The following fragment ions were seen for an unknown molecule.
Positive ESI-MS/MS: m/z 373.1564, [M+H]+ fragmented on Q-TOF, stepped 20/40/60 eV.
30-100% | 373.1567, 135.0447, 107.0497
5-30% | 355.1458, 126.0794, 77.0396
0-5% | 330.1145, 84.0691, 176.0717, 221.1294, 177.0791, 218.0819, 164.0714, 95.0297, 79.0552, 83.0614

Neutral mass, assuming [M+H]+: 373.1564 - 1.0073 = 372.1491 Da.
Candidates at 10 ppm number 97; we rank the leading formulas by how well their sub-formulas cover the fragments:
C13H21FN8O2S -0.3 ppm, 97%
C17H22F2N2O5 -1.5 ppm, 97%
C20H21FN2O4 +1.6 ppm, 97%
C15H22ClFN6O2 +3.9 ppm, 97%
Coverage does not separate C20H21FN2O4 from C17H22F2N2O5; the formula is C20H21FN2O4 (+1.6 ppm, RDBE 11).
Given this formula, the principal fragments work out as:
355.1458 C20H20FN2O3+, loss of water (H2O)
330.1145 C18H17FNO4+, loss of C2H5N
126.0794 C6H10N2O+, loss of C14H12FO3
84.0691 C4H8N2+, loss of C16H14FO4
Fragment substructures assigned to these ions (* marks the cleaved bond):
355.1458 *C(=O)c1ccc(CN2CCN(C(=O)COc3ccc(F)cc3)CC2)cc1
84.0691 *N1CCN(*)CC1
The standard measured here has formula C20H21FN2O4 and structure O=C(O)c1ccc(CN2CCN(C(=O)COc3ccc(F)cc3)CC2)cc1.
